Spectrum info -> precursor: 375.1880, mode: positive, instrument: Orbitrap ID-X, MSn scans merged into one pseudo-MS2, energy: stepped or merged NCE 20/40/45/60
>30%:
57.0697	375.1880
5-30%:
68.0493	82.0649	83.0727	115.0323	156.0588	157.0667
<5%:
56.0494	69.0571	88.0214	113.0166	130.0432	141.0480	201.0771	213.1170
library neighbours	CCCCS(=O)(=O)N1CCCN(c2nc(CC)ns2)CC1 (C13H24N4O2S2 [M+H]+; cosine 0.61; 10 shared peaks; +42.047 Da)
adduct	[M+H]+
candidate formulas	C16H30N4O2S2 (-0.8 ppm), C16H24F6N2O (+3.9 ppm), C19H29F2O3P (-4.0 ppm); 37 CHNOPSFCl formulas within 5 ppm
formula	C16H30N4O2S2
fragments	83.0727 C5H9N+; 82.0649 C5H8N+; 57.0697 C4H9+
diagnostic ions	57.0697 = butyl cation
groups	sulfonamide
smiles	CCc1nsc(N2CCCN(S(=O)(=O)CCCC(C)(C)C)CC2)n1
